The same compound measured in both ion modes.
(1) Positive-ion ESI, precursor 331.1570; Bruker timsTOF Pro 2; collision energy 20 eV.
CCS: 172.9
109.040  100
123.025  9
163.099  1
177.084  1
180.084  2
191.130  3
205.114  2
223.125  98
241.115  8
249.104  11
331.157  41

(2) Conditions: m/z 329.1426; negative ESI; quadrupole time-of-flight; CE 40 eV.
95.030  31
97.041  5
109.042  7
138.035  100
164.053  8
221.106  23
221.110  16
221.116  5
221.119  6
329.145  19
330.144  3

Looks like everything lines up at 330.1497 from 331.1570 as [M+H]+, 330.1499 from 329.1426 as [M-H]- neutral.
- Deduce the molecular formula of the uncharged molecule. C17H19FN4O2
- Annotate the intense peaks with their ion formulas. from the [M-H]- precursor, 221.110 C12H14FN2O-, 221.106 C10H13N4O2-, 164.053 C9H7FNO-, 97.041 C4H5N2O-, 95.030 C6H4F-
- Proposed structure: Cc1[nH]ncc1C(=O)N1CCCN(C(=O)c2ccc(F)cc2)CC1
